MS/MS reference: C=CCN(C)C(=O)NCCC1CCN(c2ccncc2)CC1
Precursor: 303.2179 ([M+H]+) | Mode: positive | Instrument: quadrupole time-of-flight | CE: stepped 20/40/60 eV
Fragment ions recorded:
m/z	int	ion
79.041	0.038	C5H5N+
80.049	0.035	C5H6N+
107.061	0.166	C6H7N2+
121.076	0.035	C7H9N2+
133.076	0.037	C8H9N2+
147.092	0.052	C9H11N2+
161.108	0.029	C10H13N2+
175.123	0.043	C11H15N2+
189.139	0.095	C12H17N2+
232.145	1.000	C13H18N3O+
303.219	0.633	C17H27N4O+
